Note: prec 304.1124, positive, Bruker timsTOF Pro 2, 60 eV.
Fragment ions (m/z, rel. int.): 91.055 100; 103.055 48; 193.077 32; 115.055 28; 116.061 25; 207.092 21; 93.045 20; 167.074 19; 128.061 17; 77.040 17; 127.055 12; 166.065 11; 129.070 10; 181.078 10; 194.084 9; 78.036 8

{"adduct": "[M+H]+", "formula": "C15H17N3O2S", "smiles": "NS(=O)(=O)c1cccnc1NCC1(c2ccccc2)CC1"}
